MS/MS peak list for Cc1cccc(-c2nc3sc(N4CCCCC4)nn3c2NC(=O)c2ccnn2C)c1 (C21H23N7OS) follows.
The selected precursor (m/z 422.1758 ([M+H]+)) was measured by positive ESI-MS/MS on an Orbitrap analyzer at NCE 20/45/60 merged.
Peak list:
69.070,11 (C5H9+)
109.039,71 (C5H5N2O+)
111.091,3
119.049,2
128.052,13
172.063,3
254.116,7
287.133,5
340.122,4 (C17H18N5OS+)
422.175,100 (C21H24N7OS+)
